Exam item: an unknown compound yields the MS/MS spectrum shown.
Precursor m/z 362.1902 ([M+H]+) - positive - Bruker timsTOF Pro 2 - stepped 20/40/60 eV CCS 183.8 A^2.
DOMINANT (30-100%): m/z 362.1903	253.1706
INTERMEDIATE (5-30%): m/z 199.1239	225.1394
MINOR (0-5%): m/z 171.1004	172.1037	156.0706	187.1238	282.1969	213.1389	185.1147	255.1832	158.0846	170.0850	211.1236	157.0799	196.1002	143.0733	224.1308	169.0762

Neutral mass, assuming [M+H]+: 362.1902 - 1.0073 = 361.1829 Da.
Neutral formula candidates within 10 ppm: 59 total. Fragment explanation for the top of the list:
C19H27N3O2S +1.5 ppm, 100%
C9H25F2N9O2S +2.6 ppm, 94%
C12H24FN9OS +5.7 ppm, 96%
C20H28NO3P +6.2 ppm, 92%
Fragment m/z 282.1969 (C18H24N3+) is derivable from C19H27N3O2S only; C12H24FN9OS lacks the atoms for it.
Best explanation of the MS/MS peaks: C19H27N3O2S (+1.5 ppm, RDBE 8).
MS2 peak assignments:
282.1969 C18H24N3+, loss of CH4O2S
253.1706 C17H21N2+, loss of C2H7NO2S
225.1394 C15H17N2+, loss of C4H11NO2S
213.1389 C14H17N2+, loss of C5H11NO2S
199.1239 C13H15N2+, loss of C6H13NO2S
187.1238 C12H15N2+, loss of C7H13NO2S
156.0706 C7H12N2S+, loss of C12H16NO2
Cleaved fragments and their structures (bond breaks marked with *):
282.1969 *NCC1CCCN(c2ccnc3ccc(CCC)cc23)C1
253.1706 *C1CCCN(c2ccnc3ccc(CCC)cc23)C1
187.1238 *N(*)c1ccnc2ccc(CCC)cc12
Structure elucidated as CCCc1ccc2nccc(N3CCCC(CNS(C)(=O)=O)C3)c2c1; its formula is C19H27N3O2S.
